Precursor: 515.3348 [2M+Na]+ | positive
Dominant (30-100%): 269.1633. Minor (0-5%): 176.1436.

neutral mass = 246.1732
formula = C15H22N2O
groups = amide; primary amine; benzene ring; pyrrolidine
smiles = Cc1ccc(C)c(C2CCCN2C(=O)C(C)N)c1
name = 2-amino-1-[2-(2,5-dimethylphenyl)pyrrolidin-1-yl]propan-1-one
instrument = Bruker timsTOF Pro 2
collision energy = stepped 20/40/60 eV
ccs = 231.2
